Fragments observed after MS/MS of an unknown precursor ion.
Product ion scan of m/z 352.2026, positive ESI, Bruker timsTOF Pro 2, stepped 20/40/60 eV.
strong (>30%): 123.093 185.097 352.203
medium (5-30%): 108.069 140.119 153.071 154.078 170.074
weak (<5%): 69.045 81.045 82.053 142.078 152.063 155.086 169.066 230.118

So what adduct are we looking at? [M+H]+
Monoisotopic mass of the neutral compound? 351.1947
Which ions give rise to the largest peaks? 185.097 C13H13O+, 153.071 C12H9+, 140.119 C7H14N3+, 123.093 C7H11N2+, 108.069 C6H8N2+
Write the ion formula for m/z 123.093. C7H11N2+
Mass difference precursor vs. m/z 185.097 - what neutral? C8H13N3O
Which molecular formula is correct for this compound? C21H25N3O2
Unsaturation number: 11
Groups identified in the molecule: amide; methoxy; benzene ring; imidazole
Which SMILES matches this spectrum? COc1ccc2cc(C(C)C(=O)NC(c3ncc[nH]3)C(C)C)ccc2c1
